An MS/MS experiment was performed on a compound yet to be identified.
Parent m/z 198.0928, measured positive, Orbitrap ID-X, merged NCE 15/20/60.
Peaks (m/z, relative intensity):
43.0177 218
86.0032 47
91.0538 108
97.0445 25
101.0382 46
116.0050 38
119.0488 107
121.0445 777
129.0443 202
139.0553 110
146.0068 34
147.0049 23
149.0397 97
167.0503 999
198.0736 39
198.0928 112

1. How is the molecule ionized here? [M+H]+
2. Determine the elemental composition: C10H12FNO2
3. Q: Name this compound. 2-(4-fluorophenyl)-2-(methylamino)propanoic acid
4. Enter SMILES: CNC(C)(C(=O)O)c1ccc(F)cc1
